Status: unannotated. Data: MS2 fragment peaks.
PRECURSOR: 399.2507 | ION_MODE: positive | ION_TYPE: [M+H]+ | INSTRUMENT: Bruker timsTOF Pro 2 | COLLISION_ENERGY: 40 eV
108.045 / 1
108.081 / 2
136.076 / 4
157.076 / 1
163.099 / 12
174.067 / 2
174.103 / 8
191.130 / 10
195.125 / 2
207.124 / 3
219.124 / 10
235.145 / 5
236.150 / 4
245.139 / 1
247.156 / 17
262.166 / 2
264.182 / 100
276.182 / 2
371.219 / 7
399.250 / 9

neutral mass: 398.2430
fragments: 371.219 C19H27N6O2+; 264.182 C13H22N5O+; 247.156 C13H19N4O+; 236.150 C11H18N5O+; 219.124 C11H15N4O+; 191.130 C10H15N4+; 174.103 C10H12N3+; 163.099 C8H11N4+
formula: C21H30N6O2
rdbe: 10
smiles: Cc1nc(C(=O)N(C)C)nc(N2CCC(NCc3conc3C3CCC3)C2)c1C
